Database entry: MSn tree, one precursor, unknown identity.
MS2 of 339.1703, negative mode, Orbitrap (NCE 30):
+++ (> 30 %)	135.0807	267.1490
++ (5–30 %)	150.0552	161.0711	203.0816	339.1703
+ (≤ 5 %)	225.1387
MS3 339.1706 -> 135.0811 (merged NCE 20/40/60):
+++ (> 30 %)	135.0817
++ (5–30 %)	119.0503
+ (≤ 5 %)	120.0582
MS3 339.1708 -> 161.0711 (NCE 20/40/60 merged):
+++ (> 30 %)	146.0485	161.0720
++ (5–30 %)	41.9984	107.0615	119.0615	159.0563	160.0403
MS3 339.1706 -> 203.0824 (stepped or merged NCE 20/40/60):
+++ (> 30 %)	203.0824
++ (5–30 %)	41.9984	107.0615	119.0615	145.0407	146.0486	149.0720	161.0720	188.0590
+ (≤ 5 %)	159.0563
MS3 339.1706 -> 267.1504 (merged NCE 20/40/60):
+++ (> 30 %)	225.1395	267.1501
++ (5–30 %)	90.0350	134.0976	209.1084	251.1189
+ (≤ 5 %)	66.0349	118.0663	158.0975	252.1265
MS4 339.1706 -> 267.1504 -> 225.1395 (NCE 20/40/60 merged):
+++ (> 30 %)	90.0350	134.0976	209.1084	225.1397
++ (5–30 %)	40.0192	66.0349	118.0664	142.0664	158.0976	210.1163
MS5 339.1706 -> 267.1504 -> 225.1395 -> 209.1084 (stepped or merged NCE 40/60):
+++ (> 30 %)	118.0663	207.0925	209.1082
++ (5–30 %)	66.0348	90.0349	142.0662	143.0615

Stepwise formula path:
C20H23N2O3- -(C11H12N2O2)-> C9H11O-
C20H23N2O3- -(C11H14O2)-> C9H9N2O-
C20H23N2O3- -(C9H12O)-> C11H11N2O2-
C20H23N2O3- -(C3H4O2)-> C17H19N2O- -(C2H2O)-> C15H17N2- -(CH4)-> C14H13N2-
1. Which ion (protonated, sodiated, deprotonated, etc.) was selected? [M-H]-
2. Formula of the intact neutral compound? C20H24N2O3
3. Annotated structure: CC(=O)Nc1cccc(NC(=O)C(C)Oc2ccc(C(C)C)cc2)c1
